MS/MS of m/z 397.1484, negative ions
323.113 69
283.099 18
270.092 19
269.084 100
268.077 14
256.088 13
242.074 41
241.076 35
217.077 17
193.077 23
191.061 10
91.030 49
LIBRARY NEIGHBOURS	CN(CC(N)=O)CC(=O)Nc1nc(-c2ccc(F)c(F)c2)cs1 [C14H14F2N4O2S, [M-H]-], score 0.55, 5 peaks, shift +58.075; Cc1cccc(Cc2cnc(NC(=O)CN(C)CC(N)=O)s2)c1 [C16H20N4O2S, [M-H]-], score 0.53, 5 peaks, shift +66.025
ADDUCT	[M-H]-
FORMULA	C21H20F2N4O2
SMILES	CCN1CC(=Cc2cn(C)nc2C(F)F)c2nc3ccccc3c(C(=O)O)c2C1
INSTRUMENT	Bruker timsTOF Pro 2
COLLISION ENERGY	60 eV
CCS	203.2
